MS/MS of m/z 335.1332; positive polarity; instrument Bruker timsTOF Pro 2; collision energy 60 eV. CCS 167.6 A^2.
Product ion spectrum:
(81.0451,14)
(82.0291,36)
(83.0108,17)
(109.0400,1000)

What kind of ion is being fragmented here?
[M+H]+
Calculate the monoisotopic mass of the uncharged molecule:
334.1253
Formula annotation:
C13H17F3N4O3
What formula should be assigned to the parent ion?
C13H18F3N4O3+
Loss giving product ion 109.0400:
C8H13F3N2O2
2D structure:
C1CN(C(=O)OCC(F)(F)F)CCC1NC(=O)c1cnn(C)c1
Known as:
2,2,2-trifluoroethyl 4-(1-methyl-1H-pyrazole-4-amido)piperidine-1-carboxylate
